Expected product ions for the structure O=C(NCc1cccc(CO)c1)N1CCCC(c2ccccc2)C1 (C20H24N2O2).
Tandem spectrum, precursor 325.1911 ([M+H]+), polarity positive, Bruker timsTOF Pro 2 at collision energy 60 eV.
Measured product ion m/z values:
mz_values <- c(77.040, 79.055, 91.055, 103.055, 105.071, 115.055, 117.058, 117.070, 121.065, 128.063, 129.069, 130.066, 146.061, 165.070, 170.098, 178.079)
intensity_values <- c(360, 53, 999, 117, 124, 200, 48, 260, 299, 89, 54, 48, 66, 88, 48, 135)
label <- c("C6H5+", "C6H7+", "C7H7+", "C8H7+", "C8H9+", "C9H7+", "C8H7N+", "C9H9+", "C8H9O+", "C10H8+", "C10H9+", "C9H8N+", "C9H8NO+", NA, "C12H12N+", NA)
CCS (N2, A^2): 178.3
